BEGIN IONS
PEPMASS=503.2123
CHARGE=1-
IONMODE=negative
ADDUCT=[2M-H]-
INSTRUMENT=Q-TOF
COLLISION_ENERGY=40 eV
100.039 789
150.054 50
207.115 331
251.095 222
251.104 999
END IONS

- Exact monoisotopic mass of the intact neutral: 252.1110
- Give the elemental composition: C12H16N2O4
- What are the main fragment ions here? 251.104 C12H15N2O4-, 207.115 C11H15N2O2-, 150.054 C8H8NO2-, 100.039 C4H6NO2-
- Which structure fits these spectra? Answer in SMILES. Cc1noc(C)c1CCC(=O)NC1(C(=O)O)CC1
